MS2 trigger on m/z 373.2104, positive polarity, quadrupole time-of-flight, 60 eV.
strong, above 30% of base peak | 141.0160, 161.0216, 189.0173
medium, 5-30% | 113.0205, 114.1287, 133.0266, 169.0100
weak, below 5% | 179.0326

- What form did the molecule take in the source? [M+H]+
- Neutral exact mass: 372.2025
- Formula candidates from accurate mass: C14H33FN4O2S2 (+0.6 ppm), C16H28F4N2O3 (-1.3 ppm), C19H27F3N2O2 (+1.8 ppm), C22H26F2N2O (+4.8 ppm), C25H25FN2 (+7.9 ppm); 58 CHNOPSFCl formulas within 10 ppm
- What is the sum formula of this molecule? C19H27F3N2O2
- Peak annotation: 189.0173 C8H4F3O2+, 169.0100 C8H3F2O2+, 161.0216 C7H4F3O+, 133.0266 C6H4F3+, 114.1287 C7H16N+
- Canonical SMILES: CCC1CCCN(C(C)(C)CNC(=O)c2cc(O)ccc2C(F)(F)F)C1
- Substance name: N-[2-(3-ethylpiperidin-1-yl)-2-methylpropyl]-5-hydroxy-2-(trifluoromethyl)benzamide
